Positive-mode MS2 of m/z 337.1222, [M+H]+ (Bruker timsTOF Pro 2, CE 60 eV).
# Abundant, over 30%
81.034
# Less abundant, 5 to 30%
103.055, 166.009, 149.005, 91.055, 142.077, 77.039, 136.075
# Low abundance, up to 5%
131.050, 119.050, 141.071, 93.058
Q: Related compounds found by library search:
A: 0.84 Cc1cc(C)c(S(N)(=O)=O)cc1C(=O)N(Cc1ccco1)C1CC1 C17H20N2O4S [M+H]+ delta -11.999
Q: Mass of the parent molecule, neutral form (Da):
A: 336.1144
Q: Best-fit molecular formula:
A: C16H20N2O4S
Q: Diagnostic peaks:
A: 77.039 = phenyl
Q: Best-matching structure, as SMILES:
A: CCN(Cc1ccoc1)C(=O)c1cc(C)c(C)c(S(N)(=O)=O)c1
Q: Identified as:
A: N-ethyl-N-[(furan-3-yl)methyl]-3,4-dimethyl-5-sulfamoylbenzamide
